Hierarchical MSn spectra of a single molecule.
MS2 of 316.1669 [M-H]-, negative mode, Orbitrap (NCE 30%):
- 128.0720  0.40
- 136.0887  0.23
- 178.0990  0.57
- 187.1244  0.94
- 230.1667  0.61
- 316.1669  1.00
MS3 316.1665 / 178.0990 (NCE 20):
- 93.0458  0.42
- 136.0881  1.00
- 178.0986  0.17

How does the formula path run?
C17H22N3O3-, minus C8H10O2 gives C9H12N3O-
FORMULA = C17H23N3O3
SMILES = CC(=O)N1CCN(c2cccc(C(=O)O)n2)CC12CCCCC2
